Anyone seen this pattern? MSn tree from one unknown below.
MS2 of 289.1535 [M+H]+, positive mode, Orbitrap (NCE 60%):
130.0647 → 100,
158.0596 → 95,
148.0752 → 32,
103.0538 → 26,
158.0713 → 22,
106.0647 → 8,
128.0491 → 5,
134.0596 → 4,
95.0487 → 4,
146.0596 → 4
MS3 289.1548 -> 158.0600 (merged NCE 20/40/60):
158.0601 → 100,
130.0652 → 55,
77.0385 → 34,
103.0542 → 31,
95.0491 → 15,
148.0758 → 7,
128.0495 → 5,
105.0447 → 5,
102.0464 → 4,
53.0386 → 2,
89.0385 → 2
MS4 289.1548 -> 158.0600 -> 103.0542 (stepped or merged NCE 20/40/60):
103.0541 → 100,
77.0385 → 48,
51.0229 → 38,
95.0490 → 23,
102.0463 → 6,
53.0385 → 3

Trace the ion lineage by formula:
C16H21N2O3+ -(C6H13NO2)-> C10H8NO+ -(C2HNO)-> C8H7+
FORMULA: C16H20N2O3
SMILES: CC(C)CC(NC(=O)c1ccc2ccn(C)c2c1)C(=O)O
